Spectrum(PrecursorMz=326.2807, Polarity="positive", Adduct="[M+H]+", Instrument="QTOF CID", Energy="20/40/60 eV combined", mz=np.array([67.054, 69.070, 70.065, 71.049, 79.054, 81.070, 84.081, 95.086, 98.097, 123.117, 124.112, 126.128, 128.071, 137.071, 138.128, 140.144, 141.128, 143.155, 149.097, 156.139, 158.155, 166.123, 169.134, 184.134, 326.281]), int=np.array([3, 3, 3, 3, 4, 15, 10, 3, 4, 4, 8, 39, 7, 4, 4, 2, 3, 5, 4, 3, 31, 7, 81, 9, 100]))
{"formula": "C18H35N3O2", "smiles": "C(CC)N1CCC(NC(=O)N2CCCC2(CO)CC(C)C)CC1"}
